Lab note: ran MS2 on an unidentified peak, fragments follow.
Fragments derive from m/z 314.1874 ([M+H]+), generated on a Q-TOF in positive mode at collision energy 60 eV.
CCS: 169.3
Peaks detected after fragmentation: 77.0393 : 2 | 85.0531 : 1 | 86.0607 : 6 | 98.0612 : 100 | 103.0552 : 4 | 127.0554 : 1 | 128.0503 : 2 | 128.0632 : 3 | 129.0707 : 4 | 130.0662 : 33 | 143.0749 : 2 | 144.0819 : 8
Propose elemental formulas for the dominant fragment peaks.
144.0819 C10H10N+; 130.0662 C9H8N+; 98.0612 C5H8NO+
Annotation, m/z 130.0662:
C9H8N+
What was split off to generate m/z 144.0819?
C8H14N2O2
Candidate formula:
C18H23N3O2
double_bond_equivalents:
9
Structure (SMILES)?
O=C(CN1CCOCC1Cc1c[nH]c2ccccc12)N1CCC1
